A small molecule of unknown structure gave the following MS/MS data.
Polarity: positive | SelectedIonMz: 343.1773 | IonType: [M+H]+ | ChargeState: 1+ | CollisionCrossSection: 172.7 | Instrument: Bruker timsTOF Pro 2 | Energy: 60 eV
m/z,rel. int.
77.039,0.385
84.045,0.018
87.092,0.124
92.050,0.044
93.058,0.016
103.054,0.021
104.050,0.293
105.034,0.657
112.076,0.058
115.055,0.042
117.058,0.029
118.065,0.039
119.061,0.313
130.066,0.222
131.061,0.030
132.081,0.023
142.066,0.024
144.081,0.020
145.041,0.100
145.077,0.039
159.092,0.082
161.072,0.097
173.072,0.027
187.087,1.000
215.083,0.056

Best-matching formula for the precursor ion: C18H23N4O3+. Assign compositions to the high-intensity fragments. 187.087 C11H11N2O+; 161.072 C9H9N2O+; 159.092 C10H11N2+; 145.041 C8H5N2O+; 119.061 C7H7N2+; 112.076 C6H10NO+; 87.092 C4H11N2+; 77.039 C6H5+. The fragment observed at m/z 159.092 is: C10H11N2+. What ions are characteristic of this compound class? 77.039 = phenyl. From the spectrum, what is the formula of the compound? C18H22N4O3. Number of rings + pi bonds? 10. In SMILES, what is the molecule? CC(=O)N1CCN(C(=O)CCCc2nnc(-c3ccccc3)o2)CC1. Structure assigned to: 1-(4-acetylpiperazin-1-yl)-4-(5-phenyl-1,3,4-oxadiazol-2-yl)butan-1-one.
